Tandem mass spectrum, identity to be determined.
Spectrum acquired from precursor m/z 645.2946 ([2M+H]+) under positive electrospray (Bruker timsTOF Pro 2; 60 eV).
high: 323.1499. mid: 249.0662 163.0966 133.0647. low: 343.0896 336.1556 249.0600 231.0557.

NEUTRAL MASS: 322.1430
PRECURSOR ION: C36H37N8O4+
FRAGMENTS: 323.1499 C18H19N4O2+; 133.0647 C9H9O+
FORMULA: C18H18N4O2
SMILES: Cc1nn(C)c2ncc(NC(=O)C3CCc4cccc(O)c43)cc12
